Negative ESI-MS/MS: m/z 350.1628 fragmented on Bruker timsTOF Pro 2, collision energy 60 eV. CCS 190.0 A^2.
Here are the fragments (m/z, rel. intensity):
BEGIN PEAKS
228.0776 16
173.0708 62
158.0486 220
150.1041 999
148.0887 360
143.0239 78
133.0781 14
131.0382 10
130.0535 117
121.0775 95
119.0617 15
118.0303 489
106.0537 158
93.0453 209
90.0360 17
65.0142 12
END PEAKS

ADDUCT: [M-H]-
NEUTRAL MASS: 351.1695
CANDIDATE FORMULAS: C14H24F3N5S (-1.1 ppm), C19H21N5O2 (+1.6 ppm), C17H26N3O3P (-3.1 ppm), C15H29NO6S (-4.2 ppm); 41 CHNOPSFCl formulas within 10 ppm
FORMULA: C19H21N5O2
PRECURSOR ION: C19H20N5O2-
RDBE: 12
GROUPS: amide; methoxy; benzene ring; piperidine; imidazole; pyrazole
SMILES: COc1cccc(-c2cc(C(=O)N3CCC(c4ncc[nH]4)CC3)[nH]n2)c1
